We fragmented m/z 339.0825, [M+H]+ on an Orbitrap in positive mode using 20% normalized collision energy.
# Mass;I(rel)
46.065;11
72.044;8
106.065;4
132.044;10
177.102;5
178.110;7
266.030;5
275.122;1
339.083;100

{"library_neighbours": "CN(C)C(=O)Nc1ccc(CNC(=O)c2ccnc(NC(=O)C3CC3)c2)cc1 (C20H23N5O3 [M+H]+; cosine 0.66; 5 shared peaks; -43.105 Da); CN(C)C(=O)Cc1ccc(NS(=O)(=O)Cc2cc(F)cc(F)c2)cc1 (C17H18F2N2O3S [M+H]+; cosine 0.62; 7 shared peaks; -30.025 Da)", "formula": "C15H18N2O3S2", "smiles": "Cc1ccc(S(=O)(=O)Nc2ccc(CC(=O)N(C)C)cc2)s1"}
